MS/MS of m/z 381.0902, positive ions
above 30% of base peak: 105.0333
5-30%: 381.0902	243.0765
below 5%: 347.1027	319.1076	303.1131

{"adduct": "[M+H]+", "formula": "C20H16N2O4S", "fragments": "105.0333 C7H5O+", "smiles": "O=C(CSc1nccn(-c2ccc3c(c2)OCCO3)c1=O)c1ccccc1", "instrument": "Orbitrap ID-X", "collision_energy": "20% (normalized)"}
